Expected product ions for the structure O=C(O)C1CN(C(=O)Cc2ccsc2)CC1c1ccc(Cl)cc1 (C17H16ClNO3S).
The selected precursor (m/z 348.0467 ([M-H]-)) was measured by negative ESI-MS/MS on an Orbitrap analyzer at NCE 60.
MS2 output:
TALL (30-100%): [151.031 [C9H8Cl-]]
MEDIUM (5-30%): [41.998 [CNO-]; 224.047 [C11H11ClNO2-]]
